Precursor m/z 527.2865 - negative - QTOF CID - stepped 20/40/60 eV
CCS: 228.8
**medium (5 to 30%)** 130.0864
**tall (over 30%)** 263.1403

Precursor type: [2M-H]-
Neutral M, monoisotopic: 264.1474
Identify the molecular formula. C14H20N2O3
Assign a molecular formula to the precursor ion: C28H39N4O6-
Fragment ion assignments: 263.1403 C14H19N2O3-; 130.0864 C6H12NO2-
Identify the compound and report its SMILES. CCC(C)C(NC(=O)C(C)c1cccnc1)C(=O)O
Substance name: (2S,3S)-3-methyl-2-[2-(pyridin-3-yl)propanamido]pentanoic acid
